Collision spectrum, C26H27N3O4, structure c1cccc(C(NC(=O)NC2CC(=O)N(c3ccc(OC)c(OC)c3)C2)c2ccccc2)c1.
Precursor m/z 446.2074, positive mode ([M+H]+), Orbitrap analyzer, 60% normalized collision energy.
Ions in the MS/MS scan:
167.085 / 100; 220.097 / 20; 165.070 / 12; 152.062 / 10; 192.102 / 8;
189.078 / 4; 160.076 / 4; 161.083 / 4
